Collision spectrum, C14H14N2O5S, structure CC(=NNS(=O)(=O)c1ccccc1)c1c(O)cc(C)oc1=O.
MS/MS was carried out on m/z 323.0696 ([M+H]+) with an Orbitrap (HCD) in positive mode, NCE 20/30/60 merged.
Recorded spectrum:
{43.0177, 79}
{69.0333, 165} = C4H5O+
{85.0282, 261} = C4H5O2+
{95.0489, 428}
{105.0445, 175}
{124.0391, 81} = C6H6NO2+
{125.0344, 235}
{140.0580, 175} = C6H8N2O2+
{141.0005, 298} = C6H5O2S+
{143.0450, 485}
{144.0290, 113}
{153.0545, 167}
{165.0420, 230} = C8H7NO3+
{165.0659, 221} = C8H9N2O2+
{166.0498, 699} = C8H8NO3+
{167.0451, 100} = C7H7N2O3+
{181.0608, 198} = C8H9N2O3+
{182.0686, 545} = C8H10N2O3+
{239.0485, 999}
{323.0695, 500} = C14H15N2O5S+
